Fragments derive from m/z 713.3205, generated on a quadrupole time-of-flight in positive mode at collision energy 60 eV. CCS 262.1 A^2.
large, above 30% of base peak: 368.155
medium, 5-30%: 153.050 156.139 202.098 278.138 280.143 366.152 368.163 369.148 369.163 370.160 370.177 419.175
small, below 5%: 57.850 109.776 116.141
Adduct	[2M+Na]+
Formula	C19H21F2N3O
Smiles	O=C(NC1CCCCC1n1cccn1)C1CC1c1c(F)cccc1F
